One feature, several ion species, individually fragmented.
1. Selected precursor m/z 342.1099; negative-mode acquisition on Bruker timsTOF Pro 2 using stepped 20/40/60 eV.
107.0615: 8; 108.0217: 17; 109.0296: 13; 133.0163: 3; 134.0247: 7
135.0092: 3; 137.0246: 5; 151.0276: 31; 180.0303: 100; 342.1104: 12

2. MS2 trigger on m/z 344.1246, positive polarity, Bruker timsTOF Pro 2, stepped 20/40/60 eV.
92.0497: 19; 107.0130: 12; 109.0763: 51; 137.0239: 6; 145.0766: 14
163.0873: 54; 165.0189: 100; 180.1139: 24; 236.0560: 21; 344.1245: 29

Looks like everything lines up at 343.1172 from 342.1099 as [M-H]-, 343.1173 from 344.1246 as [M+H]+ neutral.
- Elemental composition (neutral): C17H17N3O5
- Fragment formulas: from the [M-H]- precursor, 180.0303 C8H6NO4-; 151.0276 C7H5NO3-; 134.0247 C7H4NO2-; 109.0296 C6H5O2-; 107.0615 C6H7N2-
- Assigned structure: Cc1cccc(NC(=O)CCNC(=O)c2cc3c(cc2O)OCO3)n1
